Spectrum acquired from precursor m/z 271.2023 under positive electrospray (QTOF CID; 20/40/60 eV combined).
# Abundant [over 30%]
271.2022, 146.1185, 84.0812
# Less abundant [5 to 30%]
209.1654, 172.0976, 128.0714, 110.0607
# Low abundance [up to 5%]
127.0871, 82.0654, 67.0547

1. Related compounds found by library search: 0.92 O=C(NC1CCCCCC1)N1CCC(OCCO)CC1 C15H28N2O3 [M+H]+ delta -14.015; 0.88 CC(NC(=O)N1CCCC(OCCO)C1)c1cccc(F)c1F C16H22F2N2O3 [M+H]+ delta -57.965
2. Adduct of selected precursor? [M+H]+
3. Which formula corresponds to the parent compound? C14H26N2O3
4. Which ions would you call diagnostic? 84.0812 = tetrahydropyridinium (piperidine type)
5. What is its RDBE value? 3
6. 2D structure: CC1(CNC(=O)N2CCCC(OCCO)C2)CCC1
